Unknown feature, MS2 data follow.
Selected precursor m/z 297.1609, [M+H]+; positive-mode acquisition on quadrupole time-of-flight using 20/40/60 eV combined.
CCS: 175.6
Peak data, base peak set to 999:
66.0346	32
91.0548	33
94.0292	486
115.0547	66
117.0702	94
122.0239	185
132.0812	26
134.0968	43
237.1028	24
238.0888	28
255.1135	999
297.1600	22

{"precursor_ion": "C18H21N2O2+", "fragments": "255.1135 C15H15N2O2+; 122.0239 C6H4NO2+; 94.0292 C5H4NO+", "formula": "C18H20N2O2", "smiles": "CC(C)Oc1cccc(C(=O)N2CCc3ccccc3C2)n1"}
